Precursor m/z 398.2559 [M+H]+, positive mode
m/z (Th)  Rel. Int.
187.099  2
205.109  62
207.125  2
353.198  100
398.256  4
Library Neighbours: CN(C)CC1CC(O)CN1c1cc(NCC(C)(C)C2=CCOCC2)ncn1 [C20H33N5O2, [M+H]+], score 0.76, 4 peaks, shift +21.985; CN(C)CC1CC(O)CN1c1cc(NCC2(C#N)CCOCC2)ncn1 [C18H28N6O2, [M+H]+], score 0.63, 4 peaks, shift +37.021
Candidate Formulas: C13H33FN9O2P (+1.9 ppm), C22H31N5O2 (+2.1 ppm), C20H30F3N5 (+8.3 ppm); 36 CHNOPSFCl formulas within 10 ppm
Formula: C22H31N5O2
Neutral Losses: C2H7N (dimethylamine or ethylamine) to 353.198
Groups: alcohol, methoxy, tertiary amine, benzene ring, pyrrolidine, pyrimidine
Smiles: COCC1(c2ccccc2)CN(c2cc(N3CC(O)CC3CN(C)C)ncn2)C1
Instrument: Bruker timsTOF Pro 2
Collision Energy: 40 eV
Ccs: 207.1
